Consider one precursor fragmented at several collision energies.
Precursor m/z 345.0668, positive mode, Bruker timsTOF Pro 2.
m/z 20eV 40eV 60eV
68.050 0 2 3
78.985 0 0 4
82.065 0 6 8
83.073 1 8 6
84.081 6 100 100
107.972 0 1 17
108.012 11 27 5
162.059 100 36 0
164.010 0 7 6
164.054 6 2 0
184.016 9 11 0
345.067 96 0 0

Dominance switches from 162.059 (C6H12NO2S+) to 84.081 (C5H10N+) across the collision energy range.
ADDUCT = [M+H]+
FRAGMENTS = 184.016 C4H5F3N3S+, 162.059 C6H12NO2S+, 108.012 C2H6NO2S+, 84.081 C5H10N+
FORMULA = C10H15F3N4O2S2
SMILES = CN(c1nc(C(F)(F)F)ns1)C1CCN(S(C)(=O)=O)CC1
